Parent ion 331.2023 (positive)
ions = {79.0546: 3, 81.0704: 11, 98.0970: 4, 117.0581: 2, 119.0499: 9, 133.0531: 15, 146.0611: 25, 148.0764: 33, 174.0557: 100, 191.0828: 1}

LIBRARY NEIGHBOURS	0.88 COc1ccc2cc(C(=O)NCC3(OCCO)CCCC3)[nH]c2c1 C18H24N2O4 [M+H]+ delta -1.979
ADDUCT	[M+H]+
FORMULA	C19H26N2O3
RDBE	8
NAME	5-methoxy-N-[4-(propan-2-yloxy)cyclohexyl]-1H-indole-2-carboxamide
SMILES	COc1ccc2[nH]c(C(=O)NC3CCC(OC(C)C)CC3)cc2c1
INSTRUMENT	Bruker timsTOF Pro 2
COLLISION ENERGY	40 eV
CCS	184.2
